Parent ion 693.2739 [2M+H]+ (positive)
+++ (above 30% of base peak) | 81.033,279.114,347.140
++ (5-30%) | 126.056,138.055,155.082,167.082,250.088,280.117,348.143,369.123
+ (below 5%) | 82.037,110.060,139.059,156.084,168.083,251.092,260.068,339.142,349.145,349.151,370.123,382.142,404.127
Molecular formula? C18H19FN2O4. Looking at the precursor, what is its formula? C36H39F2N4O8+. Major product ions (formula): 347.140 C18H20FN2O4+, 279.114 C14H16FN2O3+, 250.088 C13H13FNO3+, 138.055 C7H8NO2+, 81.033 C5H5O+. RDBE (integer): 10. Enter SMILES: O=C(NCCOc1ccc(F)cc1)C1CC(=O)N(Cc2ccco2)C1. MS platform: Bruker timsTOF Pro 2. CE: 20/40/60 eV combined. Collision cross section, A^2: 256.0.
